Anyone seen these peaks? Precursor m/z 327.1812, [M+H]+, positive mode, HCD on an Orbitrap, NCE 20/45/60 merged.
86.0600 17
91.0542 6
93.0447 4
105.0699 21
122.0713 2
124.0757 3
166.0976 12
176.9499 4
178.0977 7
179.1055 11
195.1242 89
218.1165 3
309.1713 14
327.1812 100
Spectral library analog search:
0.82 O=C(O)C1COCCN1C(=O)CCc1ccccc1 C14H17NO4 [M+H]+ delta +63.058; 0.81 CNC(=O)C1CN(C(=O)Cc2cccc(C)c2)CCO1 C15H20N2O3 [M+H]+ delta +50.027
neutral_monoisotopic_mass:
326.1743
Formula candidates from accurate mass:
C18H22N4O2 (-1.1 ppm), C9H24FN8O2P (-1.4 ppm), C15H23FN4O3 (-4.6 ppm); 17 CHNOPSFCl formulas within 5 ppm
Suggest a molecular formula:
C18H22N4O2
Key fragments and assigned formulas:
195.1242 C9H15N4O+; 105.0699 C8H9+; 86.0600 C4H8NO+
Fingerprint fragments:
91.0542 = benzyl/tropylium
Enter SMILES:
O=C(CCc1ccccc1)NCc1nccc(N2CCOCC2)n1
